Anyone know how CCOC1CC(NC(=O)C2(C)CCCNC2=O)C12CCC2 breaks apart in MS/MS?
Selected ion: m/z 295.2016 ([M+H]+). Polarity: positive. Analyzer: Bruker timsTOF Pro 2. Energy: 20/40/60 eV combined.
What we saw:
77.039 14
84.081 54
91.055 12
93.070 18
110.097 60
112.076 35
136.076 9
139.087 5
139.112 11
140.071 11
157.098 13
203.155 5
231.150 24
232.134 5
249.161 27
295.202 100
